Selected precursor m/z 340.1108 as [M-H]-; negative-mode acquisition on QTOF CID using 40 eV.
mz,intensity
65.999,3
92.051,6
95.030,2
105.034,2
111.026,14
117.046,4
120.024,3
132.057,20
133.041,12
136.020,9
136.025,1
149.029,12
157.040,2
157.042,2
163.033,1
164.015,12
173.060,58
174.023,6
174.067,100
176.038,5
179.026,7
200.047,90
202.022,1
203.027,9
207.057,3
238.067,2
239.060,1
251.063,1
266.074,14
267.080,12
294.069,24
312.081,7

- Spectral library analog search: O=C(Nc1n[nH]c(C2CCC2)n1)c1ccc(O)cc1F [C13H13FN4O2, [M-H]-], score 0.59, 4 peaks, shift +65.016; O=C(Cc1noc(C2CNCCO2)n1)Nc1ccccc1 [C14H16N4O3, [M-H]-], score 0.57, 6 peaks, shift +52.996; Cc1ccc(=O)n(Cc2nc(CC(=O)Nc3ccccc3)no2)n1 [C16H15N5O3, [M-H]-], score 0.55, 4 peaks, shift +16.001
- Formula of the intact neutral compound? C18H16FN3O3
- Ring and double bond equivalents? 12
- Give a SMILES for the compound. CCOc1c(F)cccc1-c1nc(CC(=O)Nc2ccccc2)no1
- Which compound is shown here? 2-[5-(2-ethoxy-3-fluorophenyl)-1,2,4-oxadiazol-3-yl]-N-phenylacetamide
